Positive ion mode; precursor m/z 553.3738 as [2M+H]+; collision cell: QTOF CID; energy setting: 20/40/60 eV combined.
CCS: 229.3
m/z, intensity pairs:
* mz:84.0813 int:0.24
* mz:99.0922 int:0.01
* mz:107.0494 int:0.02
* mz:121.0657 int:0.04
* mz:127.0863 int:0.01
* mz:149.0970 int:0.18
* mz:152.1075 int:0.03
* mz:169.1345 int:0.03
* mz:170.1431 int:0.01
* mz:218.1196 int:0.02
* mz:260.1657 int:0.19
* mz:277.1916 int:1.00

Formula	C16H24N2O2
Diagnostic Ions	84.0813 = tetrahydropyridinium (piperidine type)
Smiles	CCC(Oc1ccccc1C)C(=O)N1CCCC(N)C1
